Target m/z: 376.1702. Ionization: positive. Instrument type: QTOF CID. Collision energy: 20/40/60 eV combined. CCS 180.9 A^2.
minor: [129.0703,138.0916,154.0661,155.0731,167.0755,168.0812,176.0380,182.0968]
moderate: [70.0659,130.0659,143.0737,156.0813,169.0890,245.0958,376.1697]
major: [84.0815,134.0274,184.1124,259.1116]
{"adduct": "[M+H]+", "neutral_mass": "375.1617", "precursor_ion": "C19H26N3O3S+", "formula": "C19H25N3O3S", "rdbe": "9", "groups": "amide, sulfonamide, benzene ring, indole, piperidine", "smiles": "O=C(CCN1CCCS1(=O)=O)N1CCCCC1c1cc2ccccc2[nH]1"}
